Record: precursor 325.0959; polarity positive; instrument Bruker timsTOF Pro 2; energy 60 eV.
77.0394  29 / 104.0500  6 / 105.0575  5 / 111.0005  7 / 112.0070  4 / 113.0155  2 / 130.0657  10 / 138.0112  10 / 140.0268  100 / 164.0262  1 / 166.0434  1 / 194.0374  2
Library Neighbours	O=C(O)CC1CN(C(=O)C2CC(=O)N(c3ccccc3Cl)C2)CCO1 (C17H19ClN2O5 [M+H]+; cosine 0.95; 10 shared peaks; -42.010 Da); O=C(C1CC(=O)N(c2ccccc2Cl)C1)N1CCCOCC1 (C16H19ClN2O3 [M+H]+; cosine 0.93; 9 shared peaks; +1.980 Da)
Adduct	[M+H]+
Neutral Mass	324.0877
Formula	C15H17ClN2O4
Precursor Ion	C15H18ClN2O4+
Fragments	140.0268 C7H7ClN+; 138.0112 C7H5ClN+; 77.0394 C6H5+
Smiles	CC(CNC(=O)C1CC(=O)N(c2ccccc2Cl)C1)C(=O)O
Name	3-{[1-(2-chlorophenyl)-5-oxopyrrolidin-3-yl]formamido}-2-methylpropanoic acid
